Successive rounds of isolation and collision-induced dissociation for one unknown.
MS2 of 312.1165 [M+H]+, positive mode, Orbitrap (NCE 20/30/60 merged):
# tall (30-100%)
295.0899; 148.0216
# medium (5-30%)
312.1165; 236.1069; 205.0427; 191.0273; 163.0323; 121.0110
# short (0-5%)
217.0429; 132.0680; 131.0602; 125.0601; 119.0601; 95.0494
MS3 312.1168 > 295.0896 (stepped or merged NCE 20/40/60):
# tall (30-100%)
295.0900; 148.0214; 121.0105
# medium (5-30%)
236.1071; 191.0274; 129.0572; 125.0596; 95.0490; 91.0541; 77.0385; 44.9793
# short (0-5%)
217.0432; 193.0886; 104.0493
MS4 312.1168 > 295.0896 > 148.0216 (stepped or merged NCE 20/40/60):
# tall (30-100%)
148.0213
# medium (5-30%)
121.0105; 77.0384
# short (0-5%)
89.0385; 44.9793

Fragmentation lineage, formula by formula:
C17H18N3OS+ -(H3N)-> C17H15N2OS+ -(C9H9NO)-> C8H6NS+
Formula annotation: C17H17N3OS. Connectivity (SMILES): COc1cccc(C2=NN(C(N)=S)C(c3ccccc3)C2)c1.
